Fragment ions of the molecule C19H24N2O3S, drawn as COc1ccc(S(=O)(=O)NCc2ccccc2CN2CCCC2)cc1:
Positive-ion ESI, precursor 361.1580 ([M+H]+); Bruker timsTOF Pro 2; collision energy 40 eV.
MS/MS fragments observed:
- mz[361.159]=4 [C19H25N2O3S+]
- mz[226.123]=2
- mz[174.128]=26 [C12H16N+]
- mz[173.008]=3
- mz[171.012]=63 [C7H7O3S+]
- mz[135.056]=11
- mz[123.045]=31
- mz[118.066]=75 [C8H8N+]
- mz[117.058]=2 [C8H7N+]
- mz[107.050]=56 [C7H7O+]
- mz[105.071]=100 [C8H9+]
- mz[103.055]=2 [C8H7+]
- mz[92.026]=6 [C6H4O+]
- mz[91.055]=2 [C7H7+]
- mz[79.055]=5 [C6H7+]
- mz[77.039]=20 [C6H5+]
- mz[72.081]=2 [C4H10N+]
- mz[70.066]=4 [C4H8N+]
